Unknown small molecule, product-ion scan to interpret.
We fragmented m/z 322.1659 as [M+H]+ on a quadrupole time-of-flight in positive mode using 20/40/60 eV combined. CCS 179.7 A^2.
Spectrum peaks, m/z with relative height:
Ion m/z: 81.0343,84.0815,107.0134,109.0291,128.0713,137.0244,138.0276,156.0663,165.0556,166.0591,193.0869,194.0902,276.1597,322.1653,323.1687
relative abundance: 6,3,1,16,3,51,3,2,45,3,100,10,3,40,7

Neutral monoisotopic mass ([M+H]+): 322.1659 - 1.0073 = 321.1586 Da
Even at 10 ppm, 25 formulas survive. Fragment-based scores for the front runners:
C17H23NO5 +3.1 ppm, 91%
C15H25F2NO2S +3.8 ppm, 90%
C15H20FN5O2 -4.6 ppm, 91%
C16H24N3O2P -6.2 ppm, 89%
Tied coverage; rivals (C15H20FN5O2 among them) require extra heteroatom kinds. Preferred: C17H23NO5, +3.1 ppm, RDBE 7.
Peak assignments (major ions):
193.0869 C11H13O3+, loss of C6H11NO2
165.0556 C9H9O3+, loss of C8H15NO2
137.0244 C7H5O3+, loss of C10H19NO2
109.0291 C6H5O2+, loss of C11H19NO3
81.0343 C5H5O+, loss of C12H19NO4
What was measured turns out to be c1cc(C(=O)N2CCC(C)(C(=O)O)C2)cc(OCC)c1OCC, i.e. C17H23NO5.
